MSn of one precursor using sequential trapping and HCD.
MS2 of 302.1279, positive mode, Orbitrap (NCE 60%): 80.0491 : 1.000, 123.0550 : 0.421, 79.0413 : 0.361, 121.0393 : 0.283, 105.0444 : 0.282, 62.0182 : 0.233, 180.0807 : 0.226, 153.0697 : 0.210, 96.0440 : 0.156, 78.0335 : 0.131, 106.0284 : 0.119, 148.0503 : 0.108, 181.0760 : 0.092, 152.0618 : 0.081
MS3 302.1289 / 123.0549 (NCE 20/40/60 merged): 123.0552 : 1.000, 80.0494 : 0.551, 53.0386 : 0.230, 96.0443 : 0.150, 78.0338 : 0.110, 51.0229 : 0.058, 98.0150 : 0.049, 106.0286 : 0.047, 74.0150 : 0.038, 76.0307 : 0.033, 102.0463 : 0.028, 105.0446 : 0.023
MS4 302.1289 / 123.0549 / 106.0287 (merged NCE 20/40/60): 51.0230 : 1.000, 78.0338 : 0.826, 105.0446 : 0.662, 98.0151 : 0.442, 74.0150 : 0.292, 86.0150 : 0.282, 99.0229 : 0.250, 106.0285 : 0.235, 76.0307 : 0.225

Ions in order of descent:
C19H16N3O+, minus C13H9N gives C6H7N2O+, minus H3N gives C6H4NO+
Q: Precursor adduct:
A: [M+H]+
Q: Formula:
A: C19H15N3O
Q: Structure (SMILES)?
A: O=C(NN=Cc1ccc2c3c(cccc13)CC2)c1cccnc1
